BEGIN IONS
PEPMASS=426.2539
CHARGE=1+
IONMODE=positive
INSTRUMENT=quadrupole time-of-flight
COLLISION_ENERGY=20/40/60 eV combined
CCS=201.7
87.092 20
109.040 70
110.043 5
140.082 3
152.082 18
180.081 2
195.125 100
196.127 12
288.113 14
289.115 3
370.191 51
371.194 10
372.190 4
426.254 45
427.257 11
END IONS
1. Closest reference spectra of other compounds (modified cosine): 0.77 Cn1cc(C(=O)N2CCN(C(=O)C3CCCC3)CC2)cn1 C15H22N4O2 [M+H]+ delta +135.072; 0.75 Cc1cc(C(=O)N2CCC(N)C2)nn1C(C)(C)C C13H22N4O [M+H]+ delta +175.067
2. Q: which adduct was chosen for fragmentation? [M+H]+
3. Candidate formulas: C20H33ClFN7 (-0.9 ppm), C20H35N5O3S (+1.3 ppm), C21H33F2N5S (+9.8 ppm); 59 CHNOPSFCl formulas within 10 ppm
4. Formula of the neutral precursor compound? C20H35N5O3S
5. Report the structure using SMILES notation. C1CN(S(=O)(=O)N(C)C2CCCCC2)CCN1C(=O)c1cc(C)n(C(C)(C)C)n1
